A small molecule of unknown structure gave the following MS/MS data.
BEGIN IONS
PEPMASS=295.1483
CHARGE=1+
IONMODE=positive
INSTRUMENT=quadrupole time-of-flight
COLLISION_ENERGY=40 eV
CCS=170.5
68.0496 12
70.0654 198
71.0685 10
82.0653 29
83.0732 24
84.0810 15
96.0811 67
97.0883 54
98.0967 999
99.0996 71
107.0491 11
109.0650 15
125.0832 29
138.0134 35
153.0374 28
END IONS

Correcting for [M+H]+, the parent compound comes out at 295.1483 - 1.0073 = 294.1410 Da.
Mass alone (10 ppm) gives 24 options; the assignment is C15H22N2O2S, error +2.8 ppm, RDBE 6.
Main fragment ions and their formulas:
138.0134 C7H6OS+, loss of C8H17N2O
98.0967 C6H12N+, loss of C9H11NO2S
97.0883 C6H11N+, loss of C9H12NO2S
96.0811 C6H10N+, loss of C9H13NO2S
70.0654 C4H8N+, loss of C11H15NO2S
Likely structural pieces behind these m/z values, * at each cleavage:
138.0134 *Sc1cccc(OC)c1
98.0967 *C1CCCN(C)C1
97.0883 *C1CCCN(C)C1
96.0811 *C1CCCN(C)C1
We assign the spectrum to 2-[(3-methoxyphenyl)sulfanyl]-N-(1-methylpiperidin-3-yl)acetamide, formula C15H22N2O2S, SMILES C1CC(NC(=O)CSc2cccc(OC)c2)CN(C)C1.
